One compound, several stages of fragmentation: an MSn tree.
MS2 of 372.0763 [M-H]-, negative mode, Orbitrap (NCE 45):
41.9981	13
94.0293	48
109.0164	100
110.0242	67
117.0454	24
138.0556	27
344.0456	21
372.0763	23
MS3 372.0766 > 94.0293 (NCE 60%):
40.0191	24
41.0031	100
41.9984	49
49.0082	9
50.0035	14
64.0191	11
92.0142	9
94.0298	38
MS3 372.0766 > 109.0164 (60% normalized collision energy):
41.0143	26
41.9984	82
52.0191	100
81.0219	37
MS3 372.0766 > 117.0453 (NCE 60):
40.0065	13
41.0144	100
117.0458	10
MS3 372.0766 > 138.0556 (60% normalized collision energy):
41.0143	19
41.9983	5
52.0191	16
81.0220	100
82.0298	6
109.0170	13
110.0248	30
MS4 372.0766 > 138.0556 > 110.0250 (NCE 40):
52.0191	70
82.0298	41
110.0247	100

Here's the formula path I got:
C16H14N5O4S- -(C11H10N4O3S)-> C5H4NO-
formula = C16H15N5O4S
smiles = CCOc1ncccc1S(=O)(=O)NC(=O)c1ccc(-n2cnnc2)cc1
